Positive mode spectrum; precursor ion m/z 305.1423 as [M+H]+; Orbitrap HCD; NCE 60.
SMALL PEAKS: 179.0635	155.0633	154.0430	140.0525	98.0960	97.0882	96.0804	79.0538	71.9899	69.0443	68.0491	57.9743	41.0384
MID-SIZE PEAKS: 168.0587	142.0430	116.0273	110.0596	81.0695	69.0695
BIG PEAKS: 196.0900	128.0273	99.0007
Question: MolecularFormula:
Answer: C15H20N4OS
Question: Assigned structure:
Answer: Cc1cc(OCC2CCN(c3nnc(C)s3)CC2)ccn1
